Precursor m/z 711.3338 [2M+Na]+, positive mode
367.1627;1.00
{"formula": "C19H24N2O4", "fragments": "367.1627 C19H24N2NaO4+", "instrument": "Bruker timsTOF Pro 2", "collision_energy": "stepped 20/40/60 eV", "ccs": "257.2"}
